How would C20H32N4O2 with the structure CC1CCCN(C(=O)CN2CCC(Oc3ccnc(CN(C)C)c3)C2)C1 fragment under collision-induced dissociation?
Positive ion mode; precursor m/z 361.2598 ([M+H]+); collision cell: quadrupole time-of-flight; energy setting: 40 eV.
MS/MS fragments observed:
82.0652;100(C5H8N+)  84.0809;18(C5H10N+)  98.0968;4(C6H12N+)  110.0967;4(C7H12N+)
112.1120;2(C7H14N+)  153.1026;6(C8H13N2O+)  209.1658;74(C12H21N2O+)  295.1104;11
